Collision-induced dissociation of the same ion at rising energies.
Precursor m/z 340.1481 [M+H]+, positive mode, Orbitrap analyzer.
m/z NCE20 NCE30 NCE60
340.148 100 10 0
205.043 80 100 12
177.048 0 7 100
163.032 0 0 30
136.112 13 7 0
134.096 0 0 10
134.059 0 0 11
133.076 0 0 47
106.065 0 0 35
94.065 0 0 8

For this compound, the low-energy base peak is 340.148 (C19H22N3OS+) and the high-energy base peak is 177.048 (C9H9N2S+).
FORMULA: C19H21N3OS
SMILES: Cc1cccc2[nH]c(SCC(=O)N(c3ccccc3)C(C)C)nc12
